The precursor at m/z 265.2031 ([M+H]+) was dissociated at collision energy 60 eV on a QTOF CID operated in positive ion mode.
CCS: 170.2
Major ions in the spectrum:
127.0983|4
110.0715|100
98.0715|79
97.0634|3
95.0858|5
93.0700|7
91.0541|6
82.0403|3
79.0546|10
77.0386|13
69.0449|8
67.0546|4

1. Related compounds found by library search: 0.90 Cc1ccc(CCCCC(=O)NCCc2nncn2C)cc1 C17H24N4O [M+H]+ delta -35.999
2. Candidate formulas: C11H25FN4O2 (-1.3 ppm), C14H24N4O (+3.1 ppm), C12H29N2O2P (-3.2 ppm), C13H28O5 (+8.1 ppm); 7 CHNOPSFCl formulas within 10 ppm
3. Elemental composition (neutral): C14H24N4O
4. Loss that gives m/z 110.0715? C9H17NO
5. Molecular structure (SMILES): Cn1cnnc1CCNC(=O)CCC1CCCCC1
